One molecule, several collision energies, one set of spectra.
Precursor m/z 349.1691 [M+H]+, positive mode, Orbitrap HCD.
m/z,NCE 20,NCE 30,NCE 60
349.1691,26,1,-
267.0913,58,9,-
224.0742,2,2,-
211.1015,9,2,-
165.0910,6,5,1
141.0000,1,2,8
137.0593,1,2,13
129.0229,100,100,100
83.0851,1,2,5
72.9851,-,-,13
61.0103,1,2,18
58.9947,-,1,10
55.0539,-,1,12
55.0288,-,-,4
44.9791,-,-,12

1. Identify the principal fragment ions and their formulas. 267.0913 C11H15N4O2S+, 137.0593 C8H9O2+, 129.0229 C3H5N4S+, 61.0103 C2H5S+, 55.0539 C4H7+, 44.9791 CHS+
2. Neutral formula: C17H24N4O2S
3. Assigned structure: CCOc1ccc(OCCSc2nnnn2C2CCCCC2)cc1
